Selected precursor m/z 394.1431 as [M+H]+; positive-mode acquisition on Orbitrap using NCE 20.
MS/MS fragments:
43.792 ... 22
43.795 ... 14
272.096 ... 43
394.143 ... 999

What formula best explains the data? C21H20ClN5O
Structure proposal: O=C(NC1CCN(c2ccc(-c3ccccc3Cl)nn2)CC1)c1ccccn1
